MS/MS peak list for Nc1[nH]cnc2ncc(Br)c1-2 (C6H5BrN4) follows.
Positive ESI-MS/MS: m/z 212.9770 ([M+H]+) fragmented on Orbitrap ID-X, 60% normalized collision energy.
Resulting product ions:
80.037; 3
107.048; 40
117.032; 30 = C6H3N3+
134.059; 100 = C6H6N4+
195.950; 16 = C6H3BrN3+
212.977; 22 = C6H6BrN4+
